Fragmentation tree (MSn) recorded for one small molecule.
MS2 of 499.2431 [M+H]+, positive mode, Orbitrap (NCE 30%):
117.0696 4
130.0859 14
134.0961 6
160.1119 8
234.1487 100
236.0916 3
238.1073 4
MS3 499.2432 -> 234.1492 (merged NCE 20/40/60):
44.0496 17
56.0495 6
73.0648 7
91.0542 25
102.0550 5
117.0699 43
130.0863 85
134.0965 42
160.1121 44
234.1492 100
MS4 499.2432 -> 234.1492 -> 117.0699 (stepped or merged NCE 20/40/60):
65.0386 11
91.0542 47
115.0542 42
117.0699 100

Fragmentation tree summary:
C27H35N2O7+ -(C13H15NO5)-> C14H20NO2+ -(C5H11NO2)-> C9H9+
Determine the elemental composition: C27H34N2O7. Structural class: Amino acids, peptides, and analogues. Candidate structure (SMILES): CCOC(=O)C(CCc1ccccc1)NC(C)C(=O)N1Cc2cc(OC)c(OC)cc2CC1C(=O)O. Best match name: Moexipril.
